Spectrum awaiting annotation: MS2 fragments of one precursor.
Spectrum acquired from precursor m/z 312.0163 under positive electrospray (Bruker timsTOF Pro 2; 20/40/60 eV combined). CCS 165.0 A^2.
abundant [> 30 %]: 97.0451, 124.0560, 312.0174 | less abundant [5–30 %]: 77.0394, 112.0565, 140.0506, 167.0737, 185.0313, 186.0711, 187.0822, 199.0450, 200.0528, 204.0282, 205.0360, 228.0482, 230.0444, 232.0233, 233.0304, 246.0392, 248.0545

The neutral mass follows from [M+H-CH3OH]+ as 312.0163 + 31.0189 = 343.0352 Da.
Mass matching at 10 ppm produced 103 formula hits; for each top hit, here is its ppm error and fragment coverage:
C13H12F2N3O2PS -1.0 ppm, 89%
C14H14FNO4S2 +1.2 ppm, 100%
C14H12ClF2N3OS -1.5 ppm, 87%
C11H15F2NO5S2 -2.1 ppm, 95%
C9H9F4N5O3S -2.9 ppm, 87%
C14H14FNO4S2 was retained as the molecular formula: +1.2 ppm, RDBE 8, best fragment agreement.
Breaking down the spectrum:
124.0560 C7H7FN+, loss of C6H4O3S2
112.0565 C6H7FN+, loss of C7H4O3S2
97.0451 C6H6F+, loss of C7H5NO3S2
Q: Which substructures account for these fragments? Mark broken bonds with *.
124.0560 *Nc1ccc(C)cc1F
112.0565 *Nc1ccc(*)cc1F
97.0451 *c1ccc(*)c(F)c1
Hence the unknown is COC(=O)c1scc(C)c1S(=O)(=O)Nc1ccc(C)cc1F, corresponding to C14H14FNO4S2.
